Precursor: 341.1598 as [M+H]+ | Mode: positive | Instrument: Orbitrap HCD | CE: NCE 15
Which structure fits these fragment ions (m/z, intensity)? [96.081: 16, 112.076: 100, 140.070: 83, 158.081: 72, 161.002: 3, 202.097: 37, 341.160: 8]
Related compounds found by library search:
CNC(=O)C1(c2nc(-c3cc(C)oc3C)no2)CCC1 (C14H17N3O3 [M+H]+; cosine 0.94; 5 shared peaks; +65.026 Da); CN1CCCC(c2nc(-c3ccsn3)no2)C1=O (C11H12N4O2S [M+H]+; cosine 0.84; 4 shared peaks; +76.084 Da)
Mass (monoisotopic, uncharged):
340.1535
Identify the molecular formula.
C18H20N4O3
Major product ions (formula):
202.097 C11H12N3O+, 112.076 C6H10NO+, 96.081 C6H10N+
Neutral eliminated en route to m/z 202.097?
C7H9NO2
Anyone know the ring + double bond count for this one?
11
Tentative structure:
CNC(=O)C1(c2nc(-c3ccc(N4CCCC4=O)cc3)no2)CCC1
